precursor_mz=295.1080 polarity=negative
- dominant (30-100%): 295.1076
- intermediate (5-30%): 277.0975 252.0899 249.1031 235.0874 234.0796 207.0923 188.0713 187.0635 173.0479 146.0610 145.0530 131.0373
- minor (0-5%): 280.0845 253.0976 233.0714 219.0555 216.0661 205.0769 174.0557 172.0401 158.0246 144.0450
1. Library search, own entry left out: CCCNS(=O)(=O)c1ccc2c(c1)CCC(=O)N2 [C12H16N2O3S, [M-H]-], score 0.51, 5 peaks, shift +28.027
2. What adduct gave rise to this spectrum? [M-H]-
3. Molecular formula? C17H16N2O3
4. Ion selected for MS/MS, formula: C17H15N2O3-
5. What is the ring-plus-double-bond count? 11
6. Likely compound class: 1-hydroxy-4-unsubstituted benzenoids
7. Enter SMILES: Cc1noc(C)c1-c1cc(O)cc(C(O)c2cccnc2)c1
8. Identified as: OXFBD04
9. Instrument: Orbitrap ID-X
10. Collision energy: stepped or merged NCE 20/30/60
